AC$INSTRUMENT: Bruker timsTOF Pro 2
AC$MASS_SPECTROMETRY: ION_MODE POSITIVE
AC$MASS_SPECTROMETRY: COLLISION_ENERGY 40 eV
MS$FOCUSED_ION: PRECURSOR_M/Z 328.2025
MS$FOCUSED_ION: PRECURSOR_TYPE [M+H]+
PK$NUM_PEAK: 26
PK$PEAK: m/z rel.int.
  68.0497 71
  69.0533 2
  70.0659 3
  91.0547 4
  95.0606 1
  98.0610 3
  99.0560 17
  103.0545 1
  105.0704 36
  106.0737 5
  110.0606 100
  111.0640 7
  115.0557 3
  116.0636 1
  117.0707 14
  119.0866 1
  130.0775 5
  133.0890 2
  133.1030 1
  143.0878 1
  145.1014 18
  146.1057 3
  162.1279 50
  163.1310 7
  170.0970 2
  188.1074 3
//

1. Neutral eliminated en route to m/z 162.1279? C8H10N2O2
2. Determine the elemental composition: C19H25N3O2
3. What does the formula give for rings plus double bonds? 9
4. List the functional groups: urea, benzene ring
5. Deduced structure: c1(CN(C)C(=O)NCC2(c3ccccc3C)CC2)c(C)noc1C
